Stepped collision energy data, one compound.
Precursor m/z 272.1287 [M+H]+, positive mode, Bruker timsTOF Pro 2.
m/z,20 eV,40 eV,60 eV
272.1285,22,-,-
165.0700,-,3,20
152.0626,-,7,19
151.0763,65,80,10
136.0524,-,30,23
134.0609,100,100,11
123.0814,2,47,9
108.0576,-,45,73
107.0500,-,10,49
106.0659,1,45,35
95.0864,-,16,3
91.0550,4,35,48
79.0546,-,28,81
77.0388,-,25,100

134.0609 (C8H8NO+) is most intense at low collision energy but is overtaken by 77.0388 (C6H5+) at high collision energy.
Neutral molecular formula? C16H17NO3. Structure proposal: COc1cc(C)ccc1OCc1cccc(C(N)=O)c1.
